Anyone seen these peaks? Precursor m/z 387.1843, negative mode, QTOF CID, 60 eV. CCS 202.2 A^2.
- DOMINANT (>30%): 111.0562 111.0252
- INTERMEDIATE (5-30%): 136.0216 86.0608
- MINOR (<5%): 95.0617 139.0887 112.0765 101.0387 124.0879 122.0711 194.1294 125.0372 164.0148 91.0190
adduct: [M-H]-
precursor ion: C20H24FN4O3-
fragments: 136.0216 C7H3FNO-, 112.0765 C6H10NO-, 111.0562 C5H7N2O-, 111.0252 C6H4FO-, 101.0387 C8H5-, 95.0617 C5H7N2-, 86.0608 C4H8NO-
formula: C20H25FN4O3
rdbe: 10
groups: urea; benzene ring; piperidine; aryl fluoride
smiles: CC(C)c1nc(C2CCN(C(=O)NC3CCOc4ccc(F)cc43)CC2)no1
